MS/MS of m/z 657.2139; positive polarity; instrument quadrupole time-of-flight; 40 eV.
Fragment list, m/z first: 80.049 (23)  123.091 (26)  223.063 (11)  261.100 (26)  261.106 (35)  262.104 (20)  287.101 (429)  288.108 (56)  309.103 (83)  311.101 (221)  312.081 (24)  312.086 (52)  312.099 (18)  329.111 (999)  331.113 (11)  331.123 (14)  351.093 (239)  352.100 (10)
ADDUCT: [2M+H]+
FORMULA: C15H15F3N2O3
SMILES: O=C1CC2CCC(CN1)N2C(=O)c1cc(OC(F)F)ccc1F
